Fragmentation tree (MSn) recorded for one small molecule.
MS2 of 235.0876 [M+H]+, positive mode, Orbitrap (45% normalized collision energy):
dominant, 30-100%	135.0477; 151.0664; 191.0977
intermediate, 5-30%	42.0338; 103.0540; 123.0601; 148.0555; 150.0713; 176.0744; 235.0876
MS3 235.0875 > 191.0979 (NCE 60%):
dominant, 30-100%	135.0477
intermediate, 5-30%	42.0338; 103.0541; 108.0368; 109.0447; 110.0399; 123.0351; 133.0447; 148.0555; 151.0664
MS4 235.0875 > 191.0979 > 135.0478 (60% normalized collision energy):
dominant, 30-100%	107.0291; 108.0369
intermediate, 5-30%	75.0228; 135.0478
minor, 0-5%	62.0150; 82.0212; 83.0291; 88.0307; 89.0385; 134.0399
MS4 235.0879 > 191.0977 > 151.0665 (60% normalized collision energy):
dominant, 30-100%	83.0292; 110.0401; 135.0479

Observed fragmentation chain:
C12H12FN2O2+ -(CO2)-> C11H12FN2+ -(C3H4)-> C8H8FN2+
State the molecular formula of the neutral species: C12H11FN2O2. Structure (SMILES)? Cc1nn(-c2ccc(F)cc2)c(C)c1C(=O)O.
